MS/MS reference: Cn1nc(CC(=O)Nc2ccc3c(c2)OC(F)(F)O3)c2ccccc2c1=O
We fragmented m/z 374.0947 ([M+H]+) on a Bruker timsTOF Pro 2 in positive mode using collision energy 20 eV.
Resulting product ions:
add_peak(144.0440, 3) C9H6NO+
add_peak(173.0718, 68)
add_peak(183.0442, 5)
add_peak(201.0577, 3)
add_peak(202.0706, 6)
add_peak(354.0901, 100) C18H13FN3O4+
add_peak(374.0942, 38) C18H14F2N3O4+
CCS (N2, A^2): 188.3
